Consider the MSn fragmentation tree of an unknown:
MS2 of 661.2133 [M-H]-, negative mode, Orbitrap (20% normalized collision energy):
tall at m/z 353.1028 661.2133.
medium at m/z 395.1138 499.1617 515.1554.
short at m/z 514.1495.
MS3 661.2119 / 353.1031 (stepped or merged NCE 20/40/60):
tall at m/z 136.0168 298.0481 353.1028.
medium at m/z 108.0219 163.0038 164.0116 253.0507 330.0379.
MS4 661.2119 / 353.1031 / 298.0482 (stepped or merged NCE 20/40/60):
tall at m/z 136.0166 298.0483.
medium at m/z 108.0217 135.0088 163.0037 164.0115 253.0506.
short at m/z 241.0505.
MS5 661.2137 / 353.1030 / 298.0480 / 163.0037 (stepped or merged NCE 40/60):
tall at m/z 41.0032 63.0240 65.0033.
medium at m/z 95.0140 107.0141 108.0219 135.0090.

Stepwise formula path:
C32H37O15-, minus C12H20O9 gives C20H17O6-
1. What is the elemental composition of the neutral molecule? C32H38O15
2. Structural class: Phenylpropanoids and polyketides > Flavonoids
3. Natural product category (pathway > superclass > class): Shikimates and Phenylpropanoids / Flavonoids / Flavonols
4. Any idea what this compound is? Epimedoside A
5. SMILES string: CC(C)=CCc1c(OC2OC(CO)C(O)C(O)C2O)cc(O)c2c(=O)c(OC3OC(C)C(O)C(O)C3O)c(-c3ccc(O)cc3)oc12
